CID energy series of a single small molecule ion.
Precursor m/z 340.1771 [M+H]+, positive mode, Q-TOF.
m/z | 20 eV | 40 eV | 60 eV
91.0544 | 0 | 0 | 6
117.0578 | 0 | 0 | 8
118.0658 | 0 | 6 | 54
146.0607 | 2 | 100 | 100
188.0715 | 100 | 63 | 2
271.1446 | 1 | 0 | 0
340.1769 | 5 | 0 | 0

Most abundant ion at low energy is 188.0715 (C11H10NO2+); at high energy it is 146.0607 (C9H8NO+).
Formula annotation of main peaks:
188.0715 C11H10NO2+, 146.0607 C9H8NO+, 118.0658 C8H8N+
State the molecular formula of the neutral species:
C18H21N5O2
Canonical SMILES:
CC(=O)N1CCc2cc(C(=O)N3CCCC(n4cncn4)C3)ccc21
Exam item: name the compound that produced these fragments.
1-{5-[3-(1H-1,2,4-triazol-1-yl)piperidine-1-carbonyl]-2,3-dihydro-1H-indol-1-yl}ethan-1-one
